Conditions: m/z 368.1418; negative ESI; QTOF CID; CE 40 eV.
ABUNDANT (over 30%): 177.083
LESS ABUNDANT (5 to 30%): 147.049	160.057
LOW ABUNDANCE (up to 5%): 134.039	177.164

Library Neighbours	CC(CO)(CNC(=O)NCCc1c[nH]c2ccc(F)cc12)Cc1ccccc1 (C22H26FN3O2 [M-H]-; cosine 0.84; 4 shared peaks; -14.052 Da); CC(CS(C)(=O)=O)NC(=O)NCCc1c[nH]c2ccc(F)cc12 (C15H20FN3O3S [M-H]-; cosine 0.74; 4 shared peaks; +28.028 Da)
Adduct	[M-H]-
Neutral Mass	369.1489
Formula	C20H20FN3O3
Fragments	177.083 C10H10FN2-; 160.057 C10H7FN-; 147.049 C9H6FN-
Smiles	CC(NC(=O)NCCc1c[nH]c2ccc(F)cc12)c1ccc2c(c1)OCO2
